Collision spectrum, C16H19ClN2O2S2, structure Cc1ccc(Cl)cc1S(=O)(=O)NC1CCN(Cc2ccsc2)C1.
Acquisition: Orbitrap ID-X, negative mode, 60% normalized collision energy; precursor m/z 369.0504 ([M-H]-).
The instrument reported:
- S over 30%: 63.962; 64.970; 125.015; 188.977
